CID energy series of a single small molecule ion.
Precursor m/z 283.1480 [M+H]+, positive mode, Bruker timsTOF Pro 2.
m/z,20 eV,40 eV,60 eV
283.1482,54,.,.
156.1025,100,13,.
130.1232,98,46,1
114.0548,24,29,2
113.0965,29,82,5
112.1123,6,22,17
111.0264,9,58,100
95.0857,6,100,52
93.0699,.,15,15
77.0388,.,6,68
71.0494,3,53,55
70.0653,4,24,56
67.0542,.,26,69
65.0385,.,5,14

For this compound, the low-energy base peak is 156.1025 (C8H14NO2+) and the high-energy base peak is 111.0264 (C6H7S+).
fragments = 156.1025 C8H14NO2+; 130.1232 C7H16NO+; 114.0548 C5H8NO2+; 113.0965 C7H13O+; 112.1123 C7H14N+; 111.0264 C6H7S+; 95.0857 C7H11+; 93.0699 C7H9+
formula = C14H22N2O2S
smiles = O=C(NCCc1cccs1)N1CCCC1CCCO
